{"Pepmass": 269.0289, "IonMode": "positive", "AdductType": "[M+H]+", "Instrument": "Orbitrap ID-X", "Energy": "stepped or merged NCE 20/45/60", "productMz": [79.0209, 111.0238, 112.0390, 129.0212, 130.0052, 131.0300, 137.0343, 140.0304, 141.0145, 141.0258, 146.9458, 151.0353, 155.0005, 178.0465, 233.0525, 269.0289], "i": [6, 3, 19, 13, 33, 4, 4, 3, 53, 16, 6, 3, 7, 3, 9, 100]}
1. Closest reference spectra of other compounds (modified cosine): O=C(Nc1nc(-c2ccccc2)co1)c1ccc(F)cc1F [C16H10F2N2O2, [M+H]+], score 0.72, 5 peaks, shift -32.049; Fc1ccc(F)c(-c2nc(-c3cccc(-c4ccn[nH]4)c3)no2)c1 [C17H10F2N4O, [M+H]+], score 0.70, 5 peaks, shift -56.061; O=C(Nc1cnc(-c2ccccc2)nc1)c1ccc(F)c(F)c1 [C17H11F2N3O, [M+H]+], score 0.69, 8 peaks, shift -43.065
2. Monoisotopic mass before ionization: 268.0215
3. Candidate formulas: C12H7ClF2N2O (+0.5 ppm), C7H4F4N4O3 (-1.2 ppm), C8H8F3N2O3P (-3.1 ppm); 21 CHNOPSFCl formulas within 5 ppm
4. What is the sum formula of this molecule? C12H7ClF2N2O
5. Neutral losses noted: ClH (hydrogen chloride) to 233.0525
6. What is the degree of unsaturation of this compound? 9
7. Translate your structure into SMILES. O=C(Nc1ccc(Cl)nc1)c1ccc(F)c(F)c1
